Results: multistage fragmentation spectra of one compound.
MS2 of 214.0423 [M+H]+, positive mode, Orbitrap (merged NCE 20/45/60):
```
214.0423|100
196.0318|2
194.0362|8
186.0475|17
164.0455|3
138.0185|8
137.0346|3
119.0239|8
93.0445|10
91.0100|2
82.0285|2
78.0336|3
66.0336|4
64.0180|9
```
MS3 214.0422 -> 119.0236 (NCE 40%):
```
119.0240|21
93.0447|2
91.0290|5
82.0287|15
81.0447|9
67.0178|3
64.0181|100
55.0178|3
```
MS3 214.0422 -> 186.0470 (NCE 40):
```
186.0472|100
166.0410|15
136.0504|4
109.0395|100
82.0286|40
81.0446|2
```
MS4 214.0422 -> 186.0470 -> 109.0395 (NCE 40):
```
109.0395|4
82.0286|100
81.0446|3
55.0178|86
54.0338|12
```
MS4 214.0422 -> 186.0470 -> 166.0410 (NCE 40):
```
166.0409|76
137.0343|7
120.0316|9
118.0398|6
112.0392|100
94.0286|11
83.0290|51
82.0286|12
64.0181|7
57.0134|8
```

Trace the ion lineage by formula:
C8H6F2N3O2+ -(CO)-> C7H6F2N3O+ -(FH)-> C7H5FN3O+
{"formula": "C8H5F2N3O2", "smiles": "O=C(O)c1ccc2nnc(C(F)F)n2c1"}
